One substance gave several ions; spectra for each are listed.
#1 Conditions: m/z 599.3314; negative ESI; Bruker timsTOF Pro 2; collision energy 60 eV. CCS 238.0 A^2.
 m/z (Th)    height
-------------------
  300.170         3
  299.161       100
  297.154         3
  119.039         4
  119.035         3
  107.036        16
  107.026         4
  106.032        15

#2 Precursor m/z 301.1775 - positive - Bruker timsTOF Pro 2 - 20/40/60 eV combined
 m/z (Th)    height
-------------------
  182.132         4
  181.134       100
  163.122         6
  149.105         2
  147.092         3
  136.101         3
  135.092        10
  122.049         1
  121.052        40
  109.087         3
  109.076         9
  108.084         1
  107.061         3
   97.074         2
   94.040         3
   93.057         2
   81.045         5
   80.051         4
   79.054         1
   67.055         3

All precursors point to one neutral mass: 300.1693 from 599.3314 as [2M-H]-, 300.1702 from 301.1775 as [M+H]+.
- Based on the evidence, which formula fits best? C15H20N6O
- Main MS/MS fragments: from the [M+H]+ precursor, 181.134 C10H17N2O+, 163.122 C10H15N2+, 135.092 C8H11N2+, 121.052 C5H5N4+, 109.076 C6H9N2+
- Top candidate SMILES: CCn1cc(C2OCCCC2CNc2[nH]ncc2C#N)cn1
